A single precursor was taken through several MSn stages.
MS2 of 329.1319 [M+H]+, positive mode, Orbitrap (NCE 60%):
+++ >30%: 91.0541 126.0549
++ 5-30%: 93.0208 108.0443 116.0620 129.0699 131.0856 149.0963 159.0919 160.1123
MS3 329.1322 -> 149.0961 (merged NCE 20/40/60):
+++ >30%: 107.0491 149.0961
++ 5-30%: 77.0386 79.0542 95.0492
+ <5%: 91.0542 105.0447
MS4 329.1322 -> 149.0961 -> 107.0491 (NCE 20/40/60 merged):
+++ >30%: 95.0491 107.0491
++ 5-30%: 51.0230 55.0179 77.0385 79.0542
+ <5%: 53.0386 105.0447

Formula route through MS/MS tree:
C18H21N2O2S+ -(C8H8N2OS)-> C10H13O+ -(C3H6)-> C7H7O+
{"formula": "C18H20N2O2S", "class": "Tetralins", "smiles": "COc1cccc(N(C)C(=S)Oc2ccc3c(c2)CCCC3)n1", "name": "Liranaftate"}
